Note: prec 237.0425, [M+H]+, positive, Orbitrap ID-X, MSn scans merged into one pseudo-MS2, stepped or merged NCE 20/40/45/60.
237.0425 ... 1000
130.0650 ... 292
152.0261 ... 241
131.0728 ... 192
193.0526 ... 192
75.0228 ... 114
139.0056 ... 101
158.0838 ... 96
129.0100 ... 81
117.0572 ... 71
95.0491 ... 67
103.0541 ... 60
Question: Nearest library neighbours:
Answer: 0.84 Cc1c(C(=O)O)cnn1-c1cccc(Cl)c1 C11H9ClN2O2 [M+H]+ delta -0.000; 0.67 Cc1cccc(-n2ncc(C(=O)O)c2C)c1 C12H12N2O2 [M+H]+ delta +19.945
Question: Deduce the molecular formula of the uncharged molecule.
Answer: C11H9ClN2O2
Question: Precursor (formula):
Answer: C11H10ClN2O2+
Question: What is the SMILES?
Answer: Cc1c(C(=O)O)cnn1-c1ccc(Cl)cc1
